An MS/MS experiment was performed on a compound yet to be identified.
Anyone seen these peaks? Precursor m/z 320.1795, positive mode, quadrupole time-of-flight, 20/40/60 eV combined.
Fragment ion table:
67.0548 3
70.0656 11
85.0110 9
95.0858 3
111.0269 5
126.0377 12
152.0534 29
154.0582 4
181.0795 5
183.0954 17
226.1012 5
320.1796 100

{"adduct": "[M+H]+", "fragments": "183.0954 C9H15N2S+; 152.0534 C8H10NS+; 126.0377 C6H8NS+", "formula": "C17H25N3OS", "rdbe": "7", "smiles": "Cc1nc2c(s1)C(N(C)C(=O)NC(C1CC1)C1CC1)CCC2", "name": "3-(dicyclopropylmethyl)-1-methyl-1-(2-methyl-4,5,6,7-tetrahydro-1,3-benzothiazol-7-yl)urea"}
